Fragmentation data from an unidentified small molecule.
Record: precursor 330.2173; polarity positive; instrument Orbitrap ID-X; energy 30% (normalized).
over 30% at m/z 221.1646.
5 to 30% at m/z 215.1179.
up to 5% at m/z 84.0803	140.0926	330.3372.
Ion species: [M+H]+
Identify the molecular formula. C19H27N3O2
Q: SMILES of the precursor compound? Cc1cc(OCC2CCN(C3CCN(C4CC4)C3=O)CC2)ccn1
